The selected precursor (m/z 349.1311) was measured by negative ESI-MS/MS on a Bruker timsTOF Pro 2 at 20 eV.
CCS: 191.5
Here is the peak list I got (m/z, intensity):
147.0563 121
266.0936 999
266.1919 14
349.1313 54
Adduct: [M-H]-
Candidate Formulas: C12H23F4N2O3P (+0.4 ppm), C19H18N4O3 (+1.4 ppm), C9H24FN4O7P (+4.9 ppm), C9H16F6N8 (-5.2 ppm), C11H23ClN8OS (-5.8 ppm); 75 CHNOPSFCl formulas within 10 ppm
Formula: C19H18N4O3
Fragments: 266.0936 C15H12N3O2-; 147.0563 C8H7N2O-
Name: 3-cyclopropyl-1-[4-(3-oxo-1,2,3,4-tetrahydroquinoxaline-1-carbonyl)phenyl]urea
Smiles: O=C1CN(C(=O)c2ccc(NC(=O)NC3CC3)cc2)c2ccccc2N1
